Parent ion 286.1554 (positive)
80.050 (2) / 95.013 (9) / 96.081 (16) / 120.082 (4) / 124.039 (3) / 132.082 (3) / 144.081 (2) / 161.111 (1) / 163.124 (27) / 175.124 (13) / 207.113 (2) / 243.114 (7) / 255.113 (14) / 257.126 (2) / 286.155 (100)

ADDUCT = [M+H]+
NEUTRAL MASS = 285.1477
CANDIDATE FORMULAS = C16H19N3O2 (+1.4 ppm), C10H25Cl2N5 (-2.0 ppm), C11H19F4N3O (+6.0 ppm), C9H24FN5S2 (+8.4 ppm); 22 CHNOPSFCl formulas within 10 ppm
FORMULA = C16H19N3O2
SMILES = c1ccc(C(=O)NCC2CCN(C)C2c2cccnc2)o1
INSTRUMENT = Bruker timsTOF Pro 2
COLLISION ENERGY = 20 eV
CCS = 167.3
